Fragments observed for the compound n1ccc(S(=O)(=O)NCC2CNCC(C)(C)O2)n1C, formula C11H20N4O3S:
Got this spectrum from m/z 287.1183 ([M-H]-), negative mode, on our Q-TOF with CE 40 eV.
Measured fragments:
63.963 (3, O2S-), 64.971 (2, HO2S-), 77.966 (11, NO2S-), 81.046 (24, C4H5N2-), 96.057 (10), 145.008 (100, C4H5N2O2S-), 160.018 (99, C4H6N3O2S-), 186.030 (2), 200.050 (3, C7H10N3O2S-), 214.052 (4), 229.078 (5, C8H13N4O2S-), 287.119 (96, C11H19N4O3S-)
CCS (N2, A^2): 167.9
